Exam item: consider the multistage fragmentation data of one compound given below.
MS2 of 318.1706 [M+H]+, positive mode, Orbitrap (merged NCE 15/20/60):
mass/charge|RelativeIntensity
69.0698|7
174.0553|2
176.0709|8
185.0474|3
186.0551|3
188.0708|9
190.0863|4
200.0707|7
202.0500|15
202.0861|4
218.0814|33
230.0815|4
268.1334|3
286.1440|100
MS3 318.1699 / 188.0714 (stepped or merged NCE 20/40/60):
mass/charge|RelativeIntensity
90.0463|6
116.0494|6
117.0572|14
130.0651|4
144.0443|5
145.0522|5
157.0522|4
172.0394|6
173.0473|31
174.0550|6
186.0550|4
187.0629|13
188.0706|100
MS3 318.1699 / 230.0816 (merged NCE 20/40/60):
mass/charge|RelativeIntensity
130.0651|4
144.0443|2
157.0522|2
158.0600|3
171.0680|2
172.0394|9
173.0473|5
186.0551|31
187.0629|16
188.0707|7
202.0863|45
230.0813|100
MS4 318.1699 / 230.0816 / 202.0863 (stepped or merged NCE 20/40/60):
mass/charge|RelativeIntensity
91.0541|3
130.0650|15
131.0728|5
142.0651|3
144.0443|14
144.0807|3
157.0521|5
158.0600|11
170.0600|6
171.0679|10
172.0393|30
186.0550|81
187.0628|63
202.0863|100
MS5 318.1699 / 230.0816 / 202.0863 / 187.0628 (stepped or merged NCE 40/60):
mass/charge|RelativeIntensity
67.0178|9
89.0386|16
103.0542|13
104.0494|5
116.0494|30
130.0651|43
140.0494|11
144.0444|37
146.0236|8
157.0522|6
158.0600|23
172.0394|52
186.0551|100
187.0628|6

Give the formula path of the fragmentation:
C18H24NO4+, minus C7H14O2 gives C11H10NO2+
C18H24NO4+, minus C5H12O gives C13H12NO3+, minus CO gives C12H12NO2+, minus CH3 gives C11H9NO2+
- What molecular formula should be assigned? C18H23NO4
- Name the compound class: Organoheterocyclic compounds / Furopyridines
- Natural-product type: Alkaloids / Anthranilic acid alkaloids / Quinoline alkaloids
- Name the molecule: Haplophyllidine
- Enter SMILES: COc1c2c(nc3occc13)C(CC=C(C)C)(OC)C(O)CC2
